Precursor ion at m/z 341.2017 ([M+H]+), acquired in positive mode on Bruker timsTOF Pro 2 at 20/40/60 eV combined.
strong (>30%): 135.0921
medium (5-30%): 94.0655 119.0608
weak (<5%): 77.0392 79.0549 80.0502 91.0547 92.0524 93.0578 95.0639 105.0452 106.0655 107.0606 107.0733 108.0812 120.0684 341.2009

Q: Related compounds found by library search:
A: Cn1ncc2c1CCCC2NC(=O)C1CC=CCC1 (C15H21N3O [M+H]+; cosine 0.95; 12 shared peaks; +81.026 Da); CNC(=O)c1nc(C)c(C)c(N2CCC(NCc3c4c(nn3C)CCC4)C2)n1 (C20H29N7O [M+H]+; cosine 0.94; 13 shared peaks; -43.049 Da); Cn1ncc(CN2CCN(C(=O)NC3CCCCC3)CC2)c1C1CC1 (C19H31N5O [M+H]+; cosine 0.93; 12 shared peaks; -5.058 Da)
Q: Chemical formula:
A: C16H28N4O2S
Q: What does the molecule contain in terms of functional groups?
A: tertiary amine, sulfonamide, piperidine, pyrazole
Q: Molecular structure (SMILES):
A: CN(CC1CCCN(Cc2cnn(C)c2C2CC2)C1)S(C)(=O)=O
